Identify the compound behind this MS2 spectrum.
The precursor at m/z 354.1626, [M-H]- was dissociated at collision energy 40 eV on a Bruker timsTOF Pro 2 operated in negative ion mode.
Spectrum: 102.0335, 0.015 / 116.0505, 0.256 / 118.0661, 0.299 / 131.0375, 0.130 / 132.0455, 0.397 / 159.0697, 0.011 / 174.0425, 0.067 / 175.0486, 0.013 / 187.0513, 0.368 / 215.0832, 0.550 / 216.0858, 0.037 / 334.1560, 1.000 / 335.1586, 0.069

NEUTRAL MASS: 355.1696
FRAGMENTS: 334.1560 C20H20N3O2-, 215.0832 C12H11N2O2-, 187.0513 C10H7N2O2-, 132.0455 C8H6NO-, 118.0661 C8H8N-
FORMULA: C20H22FN3O2
RDBE: 11
GROUPS: amide; aniline nitrogen; benzene ring; aryl fluoride
SMILES: C1Cc2ccccc2N1C(C)CNC(=O)c1ccc(F)c(NC(C)=O)c1
